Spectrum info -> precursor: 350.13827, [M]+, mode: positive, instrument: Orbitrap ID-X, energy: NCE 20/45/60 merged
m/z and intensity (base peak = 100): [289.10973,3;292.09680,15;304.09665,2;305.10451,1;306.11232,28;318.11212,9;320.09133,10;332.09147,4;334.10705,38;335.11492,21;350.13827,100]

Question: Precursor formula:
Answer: C21H20NO4+
Question: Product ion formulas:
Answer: 335.11492 C20H17NO4+, 334.10705 C20H16NO4+, 320.09133 C19H14NO4+, 318.11212 C20H16NO3+, 306.11232 C19H16NO3+, 292.09680 C18H14NO3+, 289.10973 C19H15NO2+
Question: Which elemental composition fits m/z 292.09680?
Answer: C18H14NO3+
Question: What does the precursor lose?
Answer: CH3 (a methyl radical) to 335.11492, CH4O (methanol) to 318.11212
Question: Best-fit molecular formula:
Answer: C21H20NO4+
Question: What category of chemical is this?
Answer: Protoberberine alkaloids and derivatives
Question: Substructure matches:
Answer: methoxy, benzene ring, pyridine
Question: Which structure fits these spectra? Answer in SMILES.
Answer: COc1ccc2c(C)c3[n+](cc2c1OC)CCc1cc2c(cc1-3)OCO2
Question: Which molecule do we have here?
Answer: 13-Methylberberine
